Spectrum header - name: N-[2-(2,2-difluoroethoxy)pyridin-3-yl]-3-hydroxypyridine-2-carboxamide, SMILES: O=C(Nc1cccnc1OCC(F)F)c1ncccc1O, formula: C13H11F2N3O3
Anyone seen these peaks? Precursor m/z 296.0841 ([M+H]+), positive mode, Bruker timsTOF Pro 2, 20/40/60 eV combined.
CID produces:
66.035; 3 | 82.054; 7 | 94.029; 77 | 96.025; 3 | 96.045; 3 | 110.048; 55 | 112.040; 3 | 122.024; 37 | 175.069; 100 | 201.048; 3 |
278.074; 16 | 296.085; 31
CCS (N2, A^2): 162.6
